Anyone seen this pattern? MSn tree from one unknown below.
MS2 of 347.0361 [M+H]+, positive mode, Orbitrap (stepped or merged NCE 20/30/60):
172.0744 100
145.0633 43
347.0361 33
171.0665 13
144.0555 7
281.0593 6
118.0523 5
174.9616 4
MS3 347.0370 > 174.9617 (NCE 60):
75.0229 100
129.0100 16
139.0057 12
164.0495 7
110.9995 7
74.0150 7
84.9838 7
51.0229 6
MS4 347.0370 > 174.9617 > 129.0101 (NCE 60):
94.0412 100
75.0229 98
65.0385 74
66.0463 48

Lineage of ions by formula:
C15H12ClN4O2S+ -(C9H8N4)-> C6H4ClO2S+
FORMULA: C15H11ClN4O2S
SMILES: O=S(=O)(Nc1ccc(-c2cncnc2)cn1)c1cccc(Cl)c1
